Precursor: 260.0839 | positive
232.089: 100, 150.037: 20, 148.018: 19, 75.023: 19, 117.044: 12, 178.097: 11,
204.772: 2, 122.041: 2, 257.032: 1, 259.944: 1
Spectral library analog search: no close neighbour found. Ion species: [M+H-CH3OH]+. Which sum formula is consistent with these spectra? C14H14FN3O3. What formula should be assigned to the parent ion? C13H11FN3O2+. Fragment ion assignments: 232.089 C12H11FN3O+; 75.023 C6H3+. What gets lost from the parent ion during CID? CO (carbon monoxide) to 232.089. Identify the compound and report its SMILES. COC(=O)c1c(F)cccc1NCc1nnc(C2CC2)o1. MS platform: Bruker timsTOF Pro 2. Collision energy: 20/40/60 eV combined.
